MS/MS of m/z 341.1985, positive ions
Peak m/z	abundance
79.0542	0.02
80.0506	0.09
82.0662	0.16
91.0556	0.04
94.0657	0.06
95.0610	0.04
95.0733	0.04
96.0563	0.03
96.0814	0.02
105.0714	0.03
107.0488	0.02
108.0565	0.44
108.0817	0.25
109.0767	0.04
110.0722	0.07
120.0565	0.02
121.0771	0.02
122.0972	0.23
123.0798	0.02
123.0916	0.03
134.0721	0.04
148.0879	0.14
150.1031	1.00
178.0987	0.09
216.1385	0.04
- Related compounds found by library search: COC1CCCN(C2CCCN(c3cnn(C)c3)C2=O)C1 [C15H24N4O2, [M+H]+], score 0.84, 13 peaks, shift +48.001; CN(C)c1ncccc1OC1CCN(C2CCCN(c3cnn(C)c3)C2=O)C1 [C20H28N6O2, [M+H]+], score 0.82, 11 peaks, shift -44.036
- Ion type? [M+H]+
- From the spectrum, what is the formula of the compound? C19H24N4O2
- Molecular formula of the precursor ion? C19H25N4O2+
- Give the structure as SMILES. Cn1cc(N2CCCC(N3CCC(Oc4ccccc4)C3)C2=O)cn1
- Which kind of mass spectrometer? Bruker timsTOF Pro 2
- Collision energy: 60 eV
- Collision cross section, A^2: 186.8
